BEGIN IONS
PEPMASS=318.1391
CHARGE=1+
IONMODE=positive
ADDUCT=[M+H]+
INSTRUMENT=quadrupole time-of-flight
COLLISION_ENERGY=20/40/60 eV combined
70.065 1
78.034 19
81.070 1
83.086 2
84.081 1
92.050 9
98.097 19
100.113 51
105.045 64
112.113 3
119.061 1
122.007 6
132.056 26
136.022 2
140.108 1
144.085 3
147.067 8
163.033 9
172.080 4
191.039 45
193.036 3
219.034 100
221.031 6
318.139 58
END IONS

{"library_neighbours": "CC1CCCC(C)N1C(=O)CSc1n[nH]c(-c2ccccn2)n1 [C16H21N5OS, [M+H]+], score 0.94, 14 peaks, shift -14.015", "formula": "C15H19N5OS", "fragments": "219.034 C9H7N4OS+; 191.039 C8H7N4S+; 100.113 C6H14N+; 98.097 C6H12N+; 78.034 C5H4N+", "name": "1-(2-methylpiperidin-1-yl)-2-{[5-(pyridin-2-yl)-1H-1,2,4-triazol-3-yl]sulfanyl}ethan-1-one", "smiles": "CC1CCCCN1C(=O)CSc1n[nH]c(-c2ccccn2)n1"}
